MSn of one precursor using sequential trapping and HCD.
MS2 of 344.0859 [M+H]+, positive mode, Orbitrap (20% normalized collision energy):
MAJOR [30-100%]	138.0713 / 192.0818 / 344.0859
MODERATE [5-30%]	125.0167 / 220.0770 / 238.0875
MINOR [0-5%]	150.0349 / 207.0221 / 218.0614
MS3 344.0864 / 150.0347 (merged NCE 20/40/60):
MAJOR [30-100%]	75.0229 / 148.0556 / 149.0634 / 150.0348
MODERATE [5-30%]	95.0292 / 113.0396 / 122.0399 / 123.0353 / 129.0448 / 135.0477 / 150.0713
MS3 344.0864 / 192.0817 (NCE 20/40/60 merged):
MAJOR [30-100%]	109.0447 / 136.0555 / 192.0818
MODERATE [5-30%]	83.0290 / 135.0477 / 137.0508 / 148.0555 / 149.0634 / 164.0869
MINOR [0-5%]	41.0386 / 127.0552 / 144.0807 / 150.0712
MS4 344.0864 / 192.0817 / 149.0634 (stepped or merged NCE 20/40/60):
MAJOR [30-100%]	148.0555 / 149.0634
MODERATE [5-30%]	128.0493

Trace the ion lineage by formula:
C17H15FN3O2S+, minus C9H10N2OS gives C8H5FNO+
C17H15FN3O2S+, minus C6H4N2OS gives C11H11FNO+, minus C2H3O gives C9H8FN+
Question: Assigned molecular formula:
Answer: C17H14FN3O2S
Question: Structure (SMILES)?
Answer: Cc1ccc(N2CC(c3nc(-c4cccs4)no3)CC2=O)cc1F
